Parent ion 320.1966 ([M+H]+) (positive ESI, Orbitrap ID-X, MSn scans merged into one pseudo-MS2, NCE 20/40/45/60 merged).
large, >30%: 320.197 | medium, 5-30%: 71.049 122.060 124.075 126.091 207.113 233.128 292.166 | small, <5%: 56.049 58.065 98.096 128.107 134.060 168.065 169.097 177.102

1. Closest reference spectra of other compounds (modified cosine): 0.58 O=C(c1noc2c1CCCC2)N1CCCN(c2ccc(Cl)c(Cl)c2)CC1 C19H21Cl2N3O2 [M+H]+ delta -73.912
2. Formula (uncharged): C17H25N3O3
3. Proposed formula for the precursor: C17H26N3O3+
4. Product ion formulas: 292.166 C15H22N3O3+; 233.128 C13H17N2O2+; 207.113 C11H15N2O2+; 126.091 C7H12NO+; 124.075 C7H10NO+; 122.060 C7H8NO+; 71.049 C4H7O+; 56.049 C3H6N+
5. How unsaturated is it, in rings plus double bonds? 7
6. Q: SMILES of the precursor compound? n1oc2c(c1C(=O)N1CCCN(C3CCOC3)CC1)CCCC2
7. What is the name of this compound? 3-[4-(oxolan-3-yl)-1,4-diazepane-1-carbonyl]-4,5,6,7-tetrahydro-1,2-benzoxazole
